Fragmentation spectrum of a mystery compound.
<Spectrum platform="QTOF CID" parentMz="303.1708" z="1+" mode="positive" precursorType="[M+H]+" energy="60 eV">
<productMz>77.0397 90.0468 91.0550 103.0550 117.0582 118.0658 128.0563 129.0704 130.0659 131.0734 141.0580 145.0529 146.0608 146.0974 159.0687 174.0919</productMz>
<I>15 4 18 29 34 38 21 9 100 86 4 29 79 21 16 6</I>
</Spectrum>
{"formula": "C17H22N2O3", "smiles": "CCOc1cccc2[nH]cc(CC(=O)N3CC(OCC)C3)c12"}
